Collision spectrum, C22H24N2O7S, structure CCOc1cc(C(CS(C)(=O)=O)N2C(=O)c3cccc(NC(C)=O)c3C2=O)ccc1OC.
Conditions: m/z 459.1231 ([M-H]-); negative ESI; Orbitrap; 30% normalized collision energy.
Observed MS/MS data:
strong (>30%): 203.046 78.985
medium (5-30%): 202.050 63.962
weak (<5%): 459.123 441.114 399.103 379.130 377.152 201.067 161.035 160.040
